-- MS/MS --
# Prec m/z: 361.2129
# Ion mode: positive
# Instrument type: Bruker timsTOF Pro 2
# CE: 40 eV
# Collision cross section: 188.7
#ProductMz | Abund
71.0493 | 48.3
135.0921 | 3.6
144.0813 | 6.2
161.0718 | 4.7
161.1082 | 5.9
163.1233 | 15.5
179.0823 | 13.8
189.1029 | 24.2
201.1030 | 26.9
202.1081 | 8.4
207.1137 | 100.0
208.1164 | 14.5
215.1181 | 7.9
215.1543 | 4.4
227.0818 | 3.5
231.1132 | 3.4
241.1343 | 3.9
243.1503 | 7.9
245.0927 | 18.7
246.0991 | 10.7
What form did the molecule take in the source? [M+H]+. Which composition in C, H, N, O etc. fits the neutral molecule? C20H28N2O4. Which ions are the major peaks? 246.0991 C13H14N2O3+, 245.0927 C13H13N2O3+, 215.1181 C13H15N2O+, 207.1137 C11H15N2O2+, 201.1030 C12H13N2O+, 189.1029 C11H13N2O+, 163.1233 C10H15N2+, 71.0493 C4H7O+. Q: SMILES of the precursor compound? C1(C(=O)N2CCCc3c(NC(=O)OC(C)(C)C)ccc(C)c32)CCCO1.
